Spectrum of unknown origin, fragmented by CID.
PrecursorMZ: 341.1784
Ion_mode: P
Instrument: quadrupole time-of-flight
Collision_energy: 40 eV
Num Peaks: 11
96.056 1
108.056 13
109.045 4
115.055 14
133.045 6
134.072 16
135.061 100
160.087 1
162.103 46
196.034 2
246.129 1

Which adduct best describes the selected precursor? [M+H]+. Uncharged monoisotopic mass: 340.1699. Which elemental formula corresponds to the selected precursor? C19H22FN4O+. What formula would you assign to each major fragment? 162.103 C9H12N3+; 135.061 C9H8F+; 134.072 C7H8N3+; 115.055 C9H7+; 108.056 C5H6N3+. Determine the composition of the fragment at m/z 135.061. C9H8F+. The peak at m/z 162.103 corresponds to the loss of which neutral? C10H10FNO. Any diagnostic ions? 109.045 = fluorobenzyl. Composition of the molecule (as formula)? C19H21FN4O. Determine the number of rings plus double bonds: 11. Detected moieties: amide; aniline nitrogen; benzene ring; piperidine; pyrimidine; aryl fluoride. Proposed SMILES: O=C(NC1CCCN(c2ncccn2)C1)C1(c2ccc(F)cc2)CC1.
